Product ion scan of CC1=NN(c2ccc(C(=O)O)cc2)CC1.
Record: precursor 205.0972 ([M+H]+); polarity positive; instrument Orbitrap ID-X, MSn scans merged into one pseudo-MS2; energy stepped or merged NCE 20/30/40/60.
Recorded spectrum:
	42.0337; 9 (C2H4N+)
	58.0649; 38 (C3H8N+)
	63.0228; 10
	65.0384; 19
	90.0337; 15 (C6H4N+)
	91.0541; 16
	95.0490; 9 (C6H7O+)
	117.0572; 12 (C8H7N+)
	118.0286; 10 (C7H4NO+)
	118.0650; 8 (C8H8N+)
	120.0806; 21 (C8H10N+)
	148.0391; 14 (C8H6NO2+)
	161.1073; 10 (C10H13N2+)
	164.0705; 27 (C9H10NO2+)
	187.0865; 100 (C11H11N2O+)
	205.0968; 45 (C11H13N2O2+)
